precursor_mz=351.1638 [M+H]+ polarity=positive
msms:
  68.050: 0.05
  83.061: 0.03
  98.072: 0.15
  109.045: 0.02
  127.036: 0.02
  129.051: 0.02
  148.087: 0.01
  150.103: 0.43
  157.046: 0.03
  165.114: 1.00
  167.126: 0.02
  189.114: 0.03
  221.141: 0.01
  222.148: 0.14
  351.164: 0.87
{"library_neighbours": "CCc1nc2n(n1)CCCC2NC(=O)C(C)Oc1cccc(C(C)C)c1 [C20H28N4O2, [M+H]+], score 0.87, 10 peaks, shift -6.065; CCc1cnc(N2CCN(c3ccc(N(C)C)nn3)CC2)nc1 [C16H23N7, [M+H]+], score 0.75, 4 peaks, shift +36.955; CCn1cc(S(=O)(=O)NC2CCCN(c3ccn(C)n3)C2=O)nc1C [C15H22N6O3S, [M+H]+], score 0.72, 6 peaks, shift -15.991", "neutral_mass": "350.1554", "formula": "C17H20F2N4O2", "name": "2-(3,4-difluorophenoxy)-N-{2-ethyl-5H,6H,7H,8H-[1,2,4]triazolo[1,5-a]pyridin-8-yl}propanamide", "smiles": "CCc1nc2n(n1)CCCC2NC(=O)C(C)Oc1ccc(F)c(F)c1", "instrument": "Bruker timsTOF Pro 2", "collision_energy": "20/40/60 eV combined", "ccs": "184.7"}
